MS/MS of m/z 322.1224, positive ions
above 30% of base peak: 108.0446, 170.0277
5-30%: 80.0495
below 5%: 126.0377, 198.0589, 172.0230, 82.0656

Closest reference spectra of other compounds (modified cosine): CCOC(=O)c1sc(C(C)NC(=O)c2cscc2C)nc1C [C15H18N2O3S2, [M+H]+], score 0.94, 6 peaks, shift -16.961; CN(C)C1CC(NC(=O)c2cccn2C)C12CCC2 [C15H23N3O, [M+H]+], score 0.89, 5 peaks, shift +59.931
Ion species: [M+H]+
What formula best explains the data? C15H19N3O3S
Q: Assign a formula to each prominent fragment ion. 170.0277 C7H8NO2S+; 126.0377 C6H8NS+; 108.0446 C6H6NO+; 80.0495 C5H6N+
Key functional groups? ester, amide, thiazole
Write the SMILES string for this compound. CCOC(=O)c1sc(C(C)NC(=O)c2cccn2C)nc1C
Which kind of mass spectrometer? Bruker timsTOF Pro 2
Which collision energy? 40 eV
Collision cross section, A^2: 176.8
